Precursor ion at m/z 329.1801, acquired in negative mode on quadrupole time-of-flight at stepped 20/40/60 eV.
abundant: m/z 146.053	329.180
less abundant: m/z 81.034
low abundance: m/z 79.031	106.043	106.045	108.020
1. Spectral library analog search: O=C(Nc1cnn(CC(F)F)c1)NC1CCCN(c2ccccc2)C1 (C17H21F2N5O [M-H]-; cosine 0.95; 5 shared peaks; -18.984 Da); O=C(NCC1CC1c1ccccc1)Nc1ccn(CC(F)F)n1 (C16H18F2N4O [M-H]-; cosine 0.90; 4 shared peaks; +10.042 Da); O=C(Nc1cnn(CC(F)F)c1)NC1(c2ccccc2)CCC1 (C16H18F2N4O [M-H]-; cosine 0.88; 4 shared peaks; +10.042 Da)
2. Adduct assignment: [M-H]-
3. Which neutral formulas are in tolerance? C15H24F2N4O2 (+2.0 ppm), C20H27ClN2 (+3.3 ppm), C9H27ClN8O3 (-6.3 ppm), C17H31ClN2S (-6.9 ppm), C13H23F5N4 (+9.4 ppm); 27 CHNOPSFCl formulas within 10 ppm
4. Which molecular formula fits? C15H24F2N4O2
5. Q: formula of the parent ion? C15H23F2N4O2-
6. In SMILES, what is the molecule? COCCC1(CNC(=O)Nc2cnn(CC(F)F)c2)CCCC1
